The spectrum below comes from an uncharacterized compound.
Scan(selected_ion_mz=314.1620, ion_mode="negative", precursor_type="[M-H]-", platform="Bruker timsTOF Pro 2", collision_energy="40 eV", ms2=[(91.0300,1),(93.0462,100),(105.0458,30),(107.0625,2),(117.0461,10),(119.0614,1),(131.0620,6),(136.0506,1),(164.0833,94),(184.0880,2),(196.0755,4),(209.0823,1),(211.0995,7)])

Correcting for [M-H]-, the parent compound comes out at 314.1620 + 1.0073 = 315.1693 Da.
Formula: C16H21N5O2, -0.8 ppm, RDBE 9 (one of 22 candidates at 10 ppm).
Consistent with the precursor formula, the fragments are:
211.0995 C12H11N4-, loss of C4H9NO2
164.0833 C8H10N3O-, loss of C8H10N2O
117.0461 C7H5N2-, loss of C9H15N3O2
105.0458 C6H5N2-, loss of C10H15N3O2
93.0462 C5H5N2-, loss of C11H15N3O2
Substructure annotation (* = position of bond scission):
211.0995 *c1ccc(N2CC(*)CC2c2ncc[nH]2)nc1
164.0833 *N1CC(OC)CC1c1ncc[nH]1
93.0462 *CC(*)c1ncc[nH]1
Candidate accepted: CCNC(=O)c1ccc(N2CC(OC)CC2c2ncc[nH]2)nc1, C16H21N5O2.
